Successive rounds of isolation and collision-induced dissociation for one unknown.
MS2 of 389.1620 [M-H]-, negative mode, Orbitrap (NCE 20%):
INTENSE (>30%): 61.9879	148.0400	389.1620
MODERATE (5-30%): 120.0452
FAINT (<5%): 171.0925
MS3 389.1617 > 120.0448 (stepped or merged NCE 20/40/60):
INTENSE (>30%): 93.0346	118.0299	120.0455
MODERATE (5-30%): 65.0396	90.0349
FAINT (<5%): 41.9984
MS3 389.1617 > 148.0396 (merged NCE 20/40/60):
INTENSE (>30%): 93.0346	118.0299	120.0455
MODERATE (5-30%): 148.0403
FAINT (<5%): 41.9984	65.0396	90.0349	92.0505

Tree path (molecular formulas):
C22H21N4O3- -(C15H15N3O2)-> C7H6NO-
C22H21N4O3- -(C14H15N3O)-> C8H6NO2-
FORMULA: C22H22N4O3
SMILES: N(CCn1nc(C)c(-c2ccccc2)c1C)C(=O)Cn1c(=O)oc2ccccc21
